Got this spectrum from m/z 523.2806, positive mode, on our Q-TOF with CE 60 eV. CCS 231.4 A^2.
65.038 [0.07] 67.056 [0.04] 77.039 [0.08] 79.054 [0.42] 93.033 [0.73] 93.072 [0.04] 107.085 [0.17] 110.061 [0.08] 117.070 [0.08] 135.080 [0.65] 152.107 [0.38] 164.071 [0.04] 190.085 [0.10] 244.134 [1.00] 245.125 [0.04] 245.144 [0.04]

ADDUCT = [2M+H]+
FORMULA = C15H19NO3
PRECURSOR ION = C30H39N2O6+
FRAGMENTS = 244.134 C15H18NO2+, 190.085 C11H12NO2+, 152.107 C9H14NO+, 135.080 C9H11O+, 110.061 C6H8NO+, 107.085 C8H11+, 93.033 C6H5O+, 79.054 C6H7+
SMILES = O=C(NC1CC2(C(=O)O)CC12)C1C2C3CCC(C3)C12
